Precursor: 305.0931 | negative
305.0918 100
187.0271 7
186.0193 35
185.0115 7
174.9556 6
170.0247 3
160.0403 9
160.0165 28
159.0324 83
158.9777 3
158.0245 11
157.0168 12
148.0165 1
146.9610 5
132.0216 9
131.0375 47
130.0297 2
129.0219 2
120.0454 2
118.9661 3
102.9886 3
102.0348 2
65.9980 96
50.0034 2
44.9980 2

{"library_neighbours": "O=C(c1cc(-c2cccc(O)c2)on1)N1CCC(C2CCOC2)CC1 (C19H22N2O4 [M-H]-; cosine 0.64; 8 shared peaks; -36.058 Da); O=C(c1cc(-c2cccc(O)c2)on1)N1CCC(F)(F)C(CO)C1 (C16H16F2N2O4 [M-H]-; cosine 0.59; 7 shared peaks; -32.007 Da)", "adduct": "[M-H]-", "neutral_mass": "306.1004", "formula": "C18H14N2O3", "class": "Phenylpropanoids and polyketides > Cinnamic acids and derivatives > Hydroxycinnamic acids and derivatives", "groups": "amide, phenol, nitrile, benzene ring", "smiles": "N#CC(=Cc1ccc(O)c(O)c1)C(=O)N1CCc2ccccc21", "name": "Tyrphostin AG 528", "instrument": "Orbitrap ID-X, MSn scans merged into one pseudo-MS2", "collision_energy": "merged NCE 20/30/40/45/60"}
